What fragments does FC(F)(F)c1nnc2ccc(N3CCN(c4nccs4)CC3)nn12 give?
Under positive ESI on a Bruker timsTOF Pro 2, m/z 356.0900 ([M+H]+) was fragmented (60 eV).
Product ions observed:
- intense (over 30%): 100.023 / 113.018 [C4H5N2S+] / 127.033 [C5H7N2S+] / 141.027 / 210.059 [C8H6F2N5+]
- moderate (5 to 30%): 86.007 [C3H4NS+] / 105.046 / 125.018 [C5H5N2S+]
